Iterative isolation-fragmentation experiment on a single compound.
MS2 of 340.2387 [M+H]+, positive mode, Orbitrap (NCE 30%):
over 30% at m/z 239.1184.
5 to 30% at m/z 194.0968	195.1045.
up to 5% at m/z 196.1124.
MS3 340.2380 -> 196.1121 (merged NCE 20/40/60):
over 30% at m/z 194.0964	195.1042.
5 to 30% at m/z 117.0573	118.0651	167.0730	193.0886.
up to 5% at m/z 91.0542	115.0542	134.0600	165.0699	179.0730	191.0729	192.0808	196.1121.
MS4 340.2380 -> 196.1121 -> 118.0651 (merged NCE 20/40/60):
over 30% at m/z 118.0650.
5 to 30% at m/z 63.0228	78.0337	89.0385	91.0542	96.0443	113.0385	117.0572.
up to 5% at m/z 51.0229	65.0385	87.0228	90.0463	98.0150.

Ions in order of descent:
C21H30N3O+ -(C7H16N2O)-> C14H14N+ -(C6H6)-> C8H8N+
formula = C21H29N3O
class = Organoheterocyclic compounds > Pyridines and derivatives > Pheniramines
smiles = CC(C)N(CCC(C(N)=O)(c1ccccc1)c1ccccn1)C(C)C
name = disopyramide
